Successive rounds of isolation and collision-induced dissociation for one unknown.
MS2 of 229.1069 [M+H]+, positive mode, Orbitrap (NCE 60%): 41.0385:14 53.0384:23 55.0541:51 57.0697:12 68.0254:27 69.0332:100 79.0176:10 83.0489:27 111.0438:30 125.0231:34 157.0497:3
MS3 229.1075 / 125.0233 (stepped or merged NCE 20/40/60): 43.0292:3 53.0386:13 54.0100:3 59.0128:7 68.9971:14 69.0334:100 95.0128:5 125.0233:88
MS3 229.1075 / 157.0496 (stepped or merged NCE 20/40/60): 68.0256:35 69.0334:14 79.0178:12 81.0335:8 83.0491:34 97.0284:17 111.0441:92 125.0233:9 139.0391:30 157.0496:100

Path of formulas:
C11H17O5+, minus C5H12O2 gives C6H5O3+
C11H17O5+, minus C4H8O gives C7H9O4+
Q: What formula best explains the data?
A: C11H16O5
Q: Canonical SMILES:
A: CCCC(O)C(O)c1cc(OC)cc(=O)o1
Q: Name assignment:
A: (1'S,2'R)-LL-P880gamma
